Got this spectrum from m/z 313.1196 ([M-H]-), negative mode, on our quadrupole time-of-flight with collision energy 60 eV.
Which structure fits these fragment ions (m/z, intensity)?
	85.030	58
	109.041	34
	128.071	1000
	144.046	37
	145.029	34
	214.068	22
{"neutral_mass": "314.1267", "formula": "C17H18N2O4", "groups": "carboxylic acid, amide, benzene ring, pyrrolidine", "smiles": "CC1(C(=O)O)CCN(C(=O)Cc2coc(-c3ccccc3)n2)C1"}
